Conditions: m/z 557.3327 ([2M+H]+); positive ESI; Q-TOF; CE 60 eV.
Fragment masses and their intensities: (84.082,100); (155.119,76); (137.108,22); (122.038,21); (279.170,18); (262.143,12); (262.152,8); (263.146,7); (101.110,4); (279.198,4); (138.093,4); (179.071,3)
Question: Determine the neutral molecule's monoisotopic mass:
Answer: 278.1630
Question: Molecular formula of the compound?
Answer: C15H22N2O3
Question: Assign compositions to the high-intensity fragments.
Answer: 155.119 C8H15N2O+, 137.108 C8H13N2+, 122.038 C7H6O2+, 101.110 C5H13N2+, 84.082 C5H10N+
Question: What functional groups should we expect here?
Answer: amide; methoxy; primary amine; benzene ring; piperidine
Question: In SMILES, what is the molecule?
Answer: COc1ccccc1OCCC(=O)N1CCCC(N)C1
